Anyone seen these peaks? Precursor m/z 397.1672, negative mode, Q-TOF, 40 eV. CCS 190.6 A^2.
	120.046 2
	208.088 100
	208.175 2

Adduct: [M-H]-
Neutral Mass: 398.1743
Formula: C24H22N4O2
Fragments: 208.088 C13H10N3-
Smiles: O=C(CCCNC(=O)c1ccccc1)Nc1ccccc1-c1nc2ccccc2[nH]1
Name: N-[2-(1H-1,3-benzodiazol-2-yl)phenyl]-4-(phenylformamido)butanamide
